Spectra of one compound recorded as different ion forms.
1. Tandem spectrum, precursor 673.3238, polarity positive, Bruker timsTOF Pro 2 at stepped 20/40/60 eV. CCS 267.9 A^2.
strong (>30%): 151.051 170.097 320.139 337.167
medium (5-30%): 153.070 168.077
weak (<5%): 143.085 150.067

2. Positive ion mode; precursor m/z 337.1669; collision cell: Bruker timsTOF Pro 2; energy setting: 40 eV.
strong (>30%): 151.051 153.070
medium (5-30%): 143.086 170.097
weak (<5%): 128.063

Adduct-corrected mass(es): 336.1583 from 673.3238 as [2M+H]+, 336.1596 from 337.1669 as [M+H]+.
FORMULA: C19H20N4O2
FRAGMENTS: from the [M+H]+ precursor, 170.097 C12H12N+; 153.070 C12H9+; 151.051 C7H7N2O2+; 143.086 C11H11+
SMILES: NCC(NC(=O)c1cc2n(n1)CCCO2)c1ccc2ccccc2c1
